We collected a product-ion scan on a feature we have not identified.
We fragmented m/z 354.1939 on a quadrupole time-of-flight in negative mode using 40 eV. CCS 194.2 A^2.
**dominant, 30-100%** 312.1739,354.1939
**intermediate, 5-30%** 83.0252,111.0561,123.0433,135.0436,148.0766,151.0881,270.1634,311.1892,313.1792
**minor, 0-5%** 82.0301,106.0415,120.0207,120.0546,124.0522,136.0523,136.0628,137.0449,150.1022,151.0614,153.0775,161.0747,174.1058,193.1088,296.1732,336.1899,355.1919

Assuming [M-H]-, subtracting the adduct gives 354.1939 + 1.0073 = 355.2012 Da for the neutral.
Searched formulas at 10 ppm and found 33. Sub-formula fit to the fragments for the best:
C19H25N5O2 +1.0 ppm, 97%
C16H26FN5O3 -2.2 ppm, 97%
C17H30N3O3P -3.7 ppm, 93%
C17H24F3N5 +7.9 ppm, 92%
C16H29N5O2S -8.5 ppm, 90%
Rather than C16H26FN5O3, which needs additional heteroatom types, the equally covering C19H25N5O2 is selected (+1.0 ppm, RDBE 10).
Fragment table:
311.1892 C18H23N4O-, loss of isocyanic acid (CHNO)
193.1088 C9H13N4O-, loss of C10H11NO
148.0766 C9H10NO-, loss of C10H14N4O
124.0522 C5H6N3O-, loss of C14H18N2O
120.0207 C5H2N3O-, loss of C14H22N2O
111.0561 C5H7N2O-, loss of C14H17N3O
Matched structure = 2-amino-6-({[1-(2-ethylbenzoyl)pyrrolidin-3-yl](methyl)amino}methyl)-3,4-dihydropyrimidin-4-one, C19H25N5O2, CCc1ccccc1C(=O)N1CCC(N(C)Cc2cc(=O)[nH]c(N)n2)C1
